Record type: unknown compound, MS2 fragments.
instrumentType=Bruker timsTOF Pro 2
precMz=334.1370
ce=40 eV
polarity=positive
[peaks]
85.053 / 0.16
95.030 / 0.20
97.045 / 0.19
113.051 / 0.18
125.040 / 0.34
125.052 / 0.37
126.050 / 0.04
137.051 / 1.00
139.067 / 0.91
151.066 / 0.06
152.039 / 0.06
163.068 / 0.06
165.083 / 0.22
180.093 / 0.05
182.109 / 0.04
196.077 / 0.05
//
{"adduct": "[M+H]+", "precursor_ion": "C17H18F2N3O2+", "fragments": "165.083 C9H10FN2+, 139.067 C7H8FN2+, 137.051 C7H6FN2+, 125.040 C7H6FO+, 113.051 C5H6FN2+", "formula": "C17H17F2N3O2", "smiles": "O=C(COc1ccc(F)cc1)N1CCN(c2ncccc2F)CC1"}
